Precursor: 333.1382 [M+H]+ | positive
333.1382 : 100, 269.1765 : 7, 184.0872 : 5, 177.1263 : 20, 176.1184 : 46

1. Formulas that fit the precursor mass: C16H20N4O2S (+0.7 ppm), C10H26Cl2N6S (-2.3 ppm), C10H23Cl2FN6O (+4.5 ppm); 32 CHNOPSFCl formulas within 5 ppm
2. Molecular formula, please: C16H20N4O2S
3. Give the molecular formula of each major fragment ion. 176.1184 C10H14N3+
4. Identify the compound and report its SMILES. Cc1ccc(S(=O)(=O)Nc2ccc(N3CCCCC3)nc2)cn1
5. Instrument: Orbitrap ID-X
6. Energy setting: NCE 20
